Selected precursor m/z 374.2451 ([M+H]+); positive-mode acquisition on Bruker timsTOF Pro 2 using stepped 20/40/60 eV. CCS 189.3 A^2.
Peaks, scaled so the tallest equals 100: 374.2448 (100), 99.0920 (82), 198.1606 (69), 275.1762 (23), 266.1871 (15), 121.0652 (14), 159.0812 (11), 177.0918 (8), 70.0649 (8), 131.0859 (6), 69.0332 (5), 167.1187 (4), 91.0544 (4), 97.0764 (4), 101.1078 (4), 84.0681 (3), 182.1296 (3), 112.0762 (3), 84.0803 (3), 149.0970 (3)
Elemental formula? C21H31N3O3. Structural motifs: amide; tertiary amine; benzene ring; piperazine; pyrrolidine. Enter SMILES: C1CCN(C(=O)CN2CCN(C(=O)CCCOc3ccc(C)cc3)CC2)C1.
